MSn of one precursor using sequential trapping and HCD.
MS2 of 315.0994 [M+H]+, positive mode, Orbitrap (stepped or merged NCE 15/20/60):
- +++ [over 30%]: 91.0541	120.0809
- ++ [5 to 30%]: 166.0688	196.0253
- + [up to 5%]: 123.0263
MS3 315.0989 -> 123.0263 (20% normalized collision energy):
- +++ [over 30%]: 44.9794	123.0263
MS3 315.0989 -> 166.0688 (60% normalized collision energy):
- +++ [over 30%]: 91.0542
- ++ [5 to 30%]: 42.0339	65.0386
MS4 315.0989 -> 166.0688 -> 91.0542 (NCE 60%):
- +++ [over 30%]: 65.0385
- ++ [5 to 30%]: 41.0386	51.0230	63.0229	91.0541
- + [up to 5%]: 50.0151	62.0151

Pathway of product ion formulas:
C17H19N2S2+ -(C8H7NS)-> C9H12NS+ -(C2H5NS)-> C7H7+
Formula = C17H18N2S2
Name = Sulbentine
Smiles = S=C1SCN(Cc2ccccc2)CN1Cc1ccccc1
